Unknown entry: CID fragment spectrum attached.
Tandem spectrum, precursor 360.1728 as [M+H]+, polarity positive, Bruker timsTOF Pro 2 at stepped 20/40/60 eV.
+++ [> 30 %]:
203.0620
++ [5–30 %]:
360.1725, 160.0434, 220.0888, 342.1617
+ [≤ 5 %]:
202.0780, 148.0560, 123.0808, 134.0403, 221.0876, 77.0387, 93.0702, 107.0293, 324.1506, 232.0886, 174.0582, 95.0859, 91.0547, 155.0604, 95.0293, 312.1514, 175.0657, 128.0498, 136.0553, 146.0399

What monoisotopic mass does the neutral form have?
359.1645
Can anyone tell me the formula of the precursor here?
C19H23FN3O3+
Deduce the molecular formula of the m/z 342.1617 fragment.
C19H21FN3O2+
Assigned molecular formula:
C19H22FN3O3
Functional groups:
amide, alcohol, benzene ring, pyrazole, aryl fluoride
Resolved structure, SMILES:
Cc1cc(C(=O)NC2CC(O)C23CCOCC3)nn1-c1cccc(F)c1
